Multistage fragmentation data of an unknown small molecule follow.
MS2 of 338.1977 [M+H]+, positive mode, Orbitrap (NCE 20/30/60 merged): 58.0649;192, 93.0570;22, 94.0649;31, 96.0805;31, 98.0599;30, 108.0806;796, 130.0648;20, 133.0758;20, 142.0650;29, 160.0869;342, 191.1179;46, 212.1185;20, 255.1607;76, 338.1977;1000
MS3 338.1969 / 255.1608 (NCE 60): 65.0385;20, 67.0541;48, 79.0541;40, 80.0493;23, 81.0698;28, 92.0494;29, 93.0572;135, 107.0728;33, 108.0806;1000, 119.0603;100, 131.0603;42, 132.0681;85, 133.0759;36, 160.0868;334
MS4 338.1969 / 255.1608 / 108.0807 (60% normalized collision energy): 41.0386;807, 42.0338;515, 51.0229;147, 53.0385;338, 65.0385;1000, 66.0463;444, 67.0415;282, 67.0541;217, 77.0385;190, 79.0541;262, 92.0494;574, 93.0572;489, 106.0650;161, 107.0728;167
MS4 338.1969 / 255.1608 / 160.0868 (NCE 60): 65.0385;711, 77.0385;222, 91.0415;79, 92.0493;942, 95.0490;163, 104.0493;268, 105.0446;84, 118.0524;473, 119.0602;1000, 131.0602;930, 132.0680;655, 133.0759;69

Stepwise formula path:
C19H24N5O+, minus C4H5NO gives C15H19N4+, minus C8H9N3 gives C7H10N+
C19H24N5O+, minus C4H5NO gives C15H19N4+, minus C6H9N gives C9H10N3+
MolecularFormula: C19H23N5O. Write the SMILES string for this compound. Cc1cc(CN2CC3CN(c4nc5ccccc5n4C)CC3C2)no1.
